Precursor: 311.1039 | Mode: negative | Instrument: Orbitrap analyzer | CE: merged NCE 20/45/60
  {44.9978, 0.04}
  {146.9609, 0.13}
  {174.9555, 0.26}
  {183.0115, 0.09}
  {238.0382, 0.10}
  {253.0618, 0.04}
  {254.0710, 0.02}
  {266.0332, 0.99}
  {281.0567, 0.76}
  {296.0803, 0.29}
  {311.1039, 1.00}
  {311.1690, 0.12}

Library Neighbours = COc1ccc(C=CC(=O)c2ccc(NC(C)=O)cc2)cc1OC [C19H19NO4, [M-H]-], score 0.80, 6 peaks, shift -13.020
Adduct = [M-H]-
Neutral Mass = 312.1110
Formula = C17H16N2O4
Smiles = COc1ccc(-c2nc3ccc(NC(C)=O)cc3o2)cc1OC
